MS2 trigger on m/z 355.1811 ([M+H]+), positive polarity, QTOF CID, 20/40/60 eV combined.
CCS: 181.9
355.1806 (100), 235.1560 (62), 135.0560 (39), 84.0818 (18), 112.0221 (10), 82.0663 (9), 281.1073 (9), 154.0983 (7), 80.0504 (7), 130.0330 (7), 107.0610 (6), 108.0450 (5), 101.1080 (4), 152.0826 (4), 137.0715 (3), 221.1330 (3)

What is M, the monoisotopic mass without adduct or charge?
354.1726
Neutral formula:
C16H26N4O3S
Assign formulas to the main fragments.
281.1073 C12H17N4O2S+; 235.1560 C12H19N4O+; 135.0560 C7H7N2O+; 84.0818 C5H10N+; 82.0663 C5H8N+
SMILES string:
CCc1ncncc1C(=O)NC1CCN(S(=O)(=O)C(C)(C)C)CC1
